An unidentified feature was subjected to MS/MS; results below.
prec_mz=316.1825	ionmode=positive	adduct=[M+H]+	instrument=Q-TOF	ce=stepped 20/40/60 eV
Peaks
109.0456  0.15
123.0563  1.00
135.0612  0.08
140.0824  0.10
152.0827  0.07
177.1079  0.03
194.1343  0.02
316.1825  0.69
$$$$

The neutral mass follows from [M+H]+ as 316.1825 - 1.0073 = 315.1752 Da.
Of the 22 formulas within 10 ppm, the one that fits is C18H22FN3O (+1.7 ppm, RDBE 9).
Assigned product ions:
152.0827 C7H10N3O+, loss of C11H13F
140.0824 C6H10N3O+, loss of C12H13F
135.0612 C9H8F+, loss of C9H15N3O
123.0563 C6H7N2O+, loss of C12H16FN
109.0456 C7H6F+, loss of C11H17N3O; fluorobenzyl
Fragment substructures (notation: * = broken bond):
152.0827 *CN(*)C(=O)c1cc(CC)n[nH]1
140.0824 *N(*)C(=O)c1cc(CC)n[nH]1
135.0612 *C(*)(C)Cc1cccc(F)c1
123.0563 *C(=O)c1cc(CC)n[nH]1
Annotated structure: 3-ethyl-5-{2-[(3-fluorophenyl)methyl]-2-methylpyrrolidine-1-carbonyl}-1H-pyrazole (C18H22FN3O), CCc1cc(C(=O)N2CCCC2(C)Cc2cccc(F)c2)[nH]n1
